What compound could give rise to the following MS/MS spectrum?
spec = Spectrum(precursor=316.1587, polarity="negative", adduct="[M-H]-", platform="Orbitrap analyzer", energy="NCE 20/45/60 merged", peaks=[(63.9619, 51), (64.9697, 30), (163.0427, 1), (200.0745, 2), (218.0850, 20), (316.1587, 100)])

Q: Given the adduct [M-H]-, what is the neutral mass? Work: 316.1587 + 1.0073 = 317.1660 Da.
Formula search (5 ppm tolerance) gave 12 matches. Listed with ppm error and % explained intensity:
C15H27NO4S -0.3 ppm, 99%
C13H21F2N5O2 -1.1 ppm, 2%
C16H20FN5O +2.5 ppm, 20%
C12H25F2NO6 +3.1 ppm, 21%
C8H24FN7O3S +4.5 ppm, 99%
Parsimony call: C15H27NO4S (-0.3 ppm, RDBE 3) beats C8H24FN7O3S, which covers the fragments equally but needs more heteroatom kinds.
So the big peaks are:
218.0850 C9H16NO3S-, loss of C6H10O
64.9697 HO2S-, loss of C15H25NO2
63.9619 O2S-, loss of C15H26NO2
Explained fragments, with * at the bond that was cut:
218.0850 *S(=O)(=O)NC1CCCC12CCOCC2
The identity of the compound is C1COCC1CCS(=O)(=O)NC1CCCC12CCOCC2, formula C15H27NO4S.
